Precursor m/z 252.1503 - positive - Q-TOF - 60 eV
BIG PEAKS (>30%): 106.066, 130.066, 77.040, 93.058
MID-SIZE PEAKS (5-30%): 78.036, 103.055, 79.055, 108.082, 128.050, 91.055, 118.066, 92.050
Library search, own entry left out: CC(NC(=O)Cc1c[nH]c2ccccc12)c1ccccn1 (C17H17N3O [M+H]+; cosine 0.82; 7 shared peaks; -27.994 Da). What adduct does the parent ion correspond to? [M+H]+. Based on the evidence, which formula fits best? C16H17N3. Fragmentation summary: 130.066 C9H8N+; 128.050 C9H6N+; 108.082 C7H10N+; 106.066 C7H8N+; 93.058 C6H7N+; 91.055 C7H7+; 78.036 C5H4N+; 77.040 C6H5+. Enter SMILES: Cc1ncccc1CNCc1cc2ccccc2[nH]1.
